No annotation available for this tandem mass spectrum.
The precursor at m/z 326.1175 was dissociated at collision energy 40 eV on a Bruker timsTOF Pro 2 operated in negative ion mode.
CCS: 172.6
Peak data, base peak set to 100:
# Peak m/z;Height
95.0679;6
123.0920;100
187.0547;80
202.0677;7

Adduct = [M-H]-
Neutral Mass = 327.1253
Precursor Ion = C14H20N3O4S-
Fragments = 187.0547 C7H11N2O2S-; 123.0920 C7H11N2-
Formula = C14H21N3O4S
Rdbe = 6
Groups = methoxy; sulfonamide; furan; pyrazole
Smiles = n1(CC)nc(C)c(S(=O)(=O)NC(COC)c2ccco2)c1C
